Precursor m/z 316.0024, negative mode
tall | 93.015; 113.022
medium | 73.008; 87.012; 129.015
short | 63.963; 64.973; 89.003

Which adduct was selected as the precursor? [M-H]-. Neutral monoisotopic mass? 317.0089. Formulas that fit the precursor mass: C13H10ClF2NO2S (+2.5 ppm), C12H5FN5O3P (-5.4 ppm), C9H14F2NO3PS2 (-7.6 ppm); 75 CHNOPSFCl formulas within 10 ppm. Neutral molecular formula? C13H10ClF2NO2S. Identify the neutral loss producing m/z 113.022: C7H6ClNO2S. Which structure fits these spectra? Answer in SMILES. c1c(S(=O)(=O)NCc2ccccc2Cl)ccc(F)c1F. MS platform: Bruker timsTOF Pro 2. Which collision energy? 60 eV. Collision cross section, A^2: 164.7.
